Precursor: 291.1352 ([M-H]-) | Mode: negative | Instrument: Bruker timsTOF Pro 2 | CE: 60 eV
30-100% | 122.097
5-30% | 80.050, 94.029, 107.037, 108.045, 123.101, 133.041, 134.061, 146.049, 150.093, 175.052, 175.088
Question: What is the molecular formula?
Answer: C15H20N2O4
Question: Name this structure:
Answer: (2S)-1-[2-hydroxy-6-(2-methylpropyl)pyridine-4-carbonyl]pyrrolidine-2-carboxylic acid
Question: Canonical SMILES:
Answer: CC(C)Cc1cc(C(=O)N2CCCC2C(=O)O)cc(O)n1
